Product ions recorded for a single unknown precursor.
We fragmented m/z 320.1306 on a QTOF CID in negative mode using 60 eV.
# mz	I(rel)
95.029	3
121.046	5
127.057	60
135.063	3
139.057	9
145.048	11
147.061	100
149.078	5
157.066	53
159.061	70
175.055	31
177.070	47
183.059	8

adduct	[M-H]-
formula	C17H20FNO4
smiles	O=C(O)C1CC1C(=O)NCC1(c2ccc(F)cc2)CCOCC1
